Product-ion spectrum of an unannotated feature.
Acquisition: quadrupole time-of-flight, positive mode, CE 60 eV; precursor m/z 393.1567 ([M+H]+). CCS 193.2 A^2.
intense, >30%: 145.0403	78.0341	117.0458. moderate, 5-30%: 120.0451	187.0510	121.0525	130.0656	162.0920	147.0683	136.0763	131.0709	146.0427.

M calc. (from [M+H]+): 393.1567 - 1.0073 = 392.1494 Da
Accurate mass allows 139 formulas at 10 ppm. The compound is C21H20N4O4 (+2.5 ppm, 14 rings plus double bonds).
Peak-by-peak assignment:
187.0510 C10H7N2O2+, loss of C11H14N2O2
162.0920 C10H12NO+, loss of C11H9N3O3
145.0403 C8H5N2O+, loss of C13H16N2O3
130.0656 C9H8N+, loss of C12H13N3O4
120.0451 C7H6NO+, loss of C14H15N3O3
117.0458 C7H5N2+, loss of C14H16N2O4
78.0341 C5H4N+, loss of C16H17N3O4
Explained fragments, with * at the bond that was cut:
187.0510 *C(=O)c1c(-c2ccccn2)noc1C
145.0403 *c1onc(-c2ccccn2)c1*
120.0451 *N(*)c1ccccc1OC
78.0341 *c1ccccn1
Taken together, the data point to N-[1-(2-methoxyphenyl)-2-oxopyrrolidin-3-yl]-5-methyl-3-(pyridin-2-yl)-1,2-oxazole-4-carboxamide (C21H20N4O4; c1(C)onc(-c2ccccn2)c1C(=O)NC1CCN(c2ccccc2OC)C1=O).
